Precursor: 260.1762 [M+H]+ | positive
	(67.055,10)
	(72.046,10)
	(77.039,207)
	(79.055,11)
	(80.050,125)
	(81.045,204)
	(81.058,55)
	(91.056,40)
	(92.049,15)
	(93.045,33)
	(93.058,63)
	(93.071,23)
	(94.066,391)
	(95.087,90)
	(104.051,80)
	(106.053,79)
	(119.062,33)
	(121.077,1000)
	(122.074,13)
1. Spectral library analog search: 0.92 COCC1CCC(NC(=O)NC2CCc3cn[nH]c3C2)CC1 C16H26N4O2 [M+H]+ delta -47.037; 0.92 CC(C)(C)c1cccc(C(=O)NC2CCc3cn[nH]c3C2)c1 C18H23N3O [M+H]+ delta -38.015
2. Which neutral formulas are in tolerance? C15H21N3O (+1.8 ppm), C13H26NO2P (-4.6 ppm), C14H26ClNO (-5.3 ppm); 6 CHNOPSFCl formulas within 10 ppm
3. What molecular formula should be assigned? C15H21N3O
4. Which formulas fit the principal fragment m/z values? 121.077 C7H9N2+, 94.066 C6H8N+, 77.039 C6H5+
5. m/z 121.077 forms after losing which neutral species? C8H13NO
6. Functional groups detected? amide; pyrazole
7. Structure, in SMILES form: c12cn[nH]c1CC(C(=O)NCCC1=CCCC1)CC2
8. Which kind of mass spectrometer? Bruker timsTOF Pro 2
9. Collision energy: 60 eV
10. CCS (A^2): 160.7
